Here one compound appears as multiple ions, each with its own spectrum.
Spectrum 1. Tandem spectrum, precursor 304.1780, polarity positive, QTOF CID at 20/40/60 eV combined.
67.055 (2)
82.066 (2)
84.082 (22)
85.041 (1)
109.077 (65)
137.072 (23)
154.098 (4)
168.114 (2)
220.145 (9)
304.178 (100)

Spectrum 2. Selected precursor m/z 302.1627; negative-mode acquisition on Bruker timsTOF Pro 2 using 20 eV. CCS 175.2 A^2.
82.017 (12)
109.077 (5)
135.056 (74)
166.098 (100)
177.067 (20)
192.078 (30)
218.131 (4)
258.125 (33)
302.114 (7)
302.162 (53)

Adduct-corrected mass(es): 303.1707 from 304.1780 as [M+H]+; 303.1700 from 302.1627 as [M-H]-.
Formula	C15H21N5O2
Fragments	from the [M+H]+ precursor, 220.145 C12H18N3O+; 154.098 C7H12N3O+; 137.072 C7H9N2O+; 109.077 C6H9N2+; 84.082 C5H10N+
Smiles	Cc1cc(CC(=O)NC2CCCC2Oc2cn[nH]c2)n(C)n1
